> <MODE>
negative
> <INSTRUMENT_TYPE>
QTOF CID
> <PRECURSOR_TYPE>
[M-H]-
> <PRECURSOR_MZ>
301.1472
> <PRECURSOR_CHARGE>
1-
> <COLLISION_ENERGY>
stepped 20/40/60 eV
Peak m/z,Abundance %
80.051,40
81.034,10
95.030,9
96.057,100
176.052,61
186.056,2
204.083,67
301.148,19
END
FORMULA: C16H19FN4O
SMILES: Cn1cc(NC(=O)NC(c2ccc(F)cc2)C2CCC2)cn1
NAME: 1-[cyclobutyl(4-fluorophenyl)methyl]-3-(1-methyl-1H-pyrazol-4-yl)urea
